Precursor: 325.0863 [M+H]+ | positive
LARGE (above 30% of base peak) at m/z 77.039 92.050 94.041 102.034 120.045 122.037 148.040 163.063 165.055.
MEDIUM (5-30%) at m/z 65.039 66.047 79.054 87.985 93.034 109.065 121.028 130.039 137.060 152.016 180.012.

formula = C14H16N2O5S
precursor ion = C14H17N2O5S+
fragments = 137.060 C8H9O2+; 122.037 C7H6O2+; 121.028 C7H5O2+; 94.041 C6H6O+; 77.039 C6H5+
smiles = COc1ccc(-c2nnc(SCC3COCO3)o2)cc1OC
instrument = Bruker timsTOF Pro 2
collision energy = 60 eV
ccs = 176.4
